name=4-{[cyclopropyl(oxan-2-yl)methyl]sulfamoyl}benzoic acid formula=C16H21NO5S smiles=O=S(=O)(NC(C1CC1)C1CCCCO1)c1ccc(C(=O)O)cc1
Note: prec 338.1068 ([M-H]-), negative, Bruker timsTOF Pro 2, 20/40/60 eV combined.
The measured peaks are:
mass,intensity
76.031,0.04
139.993,0.23
156.012,0.03
218.085,0.37
294.117,1.00
338.106,0.52
